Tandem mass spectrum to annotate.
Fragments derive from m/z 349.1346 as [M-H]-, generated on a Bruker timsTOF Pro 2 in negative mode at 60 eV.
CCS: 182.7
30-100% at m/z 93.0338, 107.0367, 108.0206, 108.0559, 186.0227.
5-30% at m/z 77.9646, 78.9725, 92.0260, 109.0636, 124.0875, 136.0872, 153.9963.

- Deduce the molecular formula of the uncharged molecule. C16H22N4O3S
- Resolved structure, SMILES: COc1ccccc1S(=O)(=O)NC1CCc2nnc(C(C)C)n2C1
